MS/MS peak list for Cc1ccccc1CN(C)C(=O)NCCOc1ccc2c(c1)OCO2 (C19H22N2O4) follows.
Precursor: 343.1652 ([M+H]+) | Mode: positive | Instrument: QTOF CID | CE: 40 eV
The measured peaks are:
>30%: m/z 105.0703 [C8H9+]
5-30%: m/z 101.0715 [C4H9N2O+], 205.1341 [C12H17N2O+]
<5%: m/z 77.0392 [C6H5+], 79.0547 [C6H7+], 99.0557 [C4H7N2O+], 103.0549 [C8H7+]
Collision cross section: 183.5
